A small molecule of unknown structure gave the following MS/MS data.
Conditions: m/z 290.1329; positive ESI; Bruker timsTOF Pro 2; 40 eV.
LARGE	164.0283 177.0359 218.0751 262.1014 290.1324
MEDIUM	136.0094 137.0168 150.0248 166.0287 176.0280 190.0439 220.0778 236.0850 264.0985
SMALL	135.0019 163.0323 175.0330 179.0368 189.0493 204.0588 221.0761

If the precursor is [M+H]+, then M = 290.1329 - 1.0073 = 289.1256 Da.
Only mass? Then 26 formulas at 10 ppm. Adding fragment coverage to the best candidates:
C15H19N3OS +2.6 ppm, 93%
C12H17F2N3O3 +6.3 ppm, 90%
C8H16FN9S +7.9 ppm, 93%
No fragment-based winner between C15H19N3OS and C8H16FN9S; C15H19N3OS is assigned (+2.6 ppm, RDBE 8).
MS2 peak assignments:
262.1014 C13H16N3OS+, loss of ethylene (C2H4)
236.0850 C11H14N3OS+, loss of C4H6
218.0751 C11H12N3S+, loss of C4H8O
190.0439 C9H8N3S+, loss of C6H12O
176.0280 C8H6N3S+, loss of C7H14O
164.0283 C7H6N3S+, loss of C8H14O
136.0094 C6H4N2S+, loss of C9H16NO
Assigned: 4-cyclobutoxy-1-{thieno[2,3-d]pyrimidin-4-yl}piperidine / C15H19N3OS / c1nc(N2CCC(OC3CCC3)CC2)c2ccsc2n1
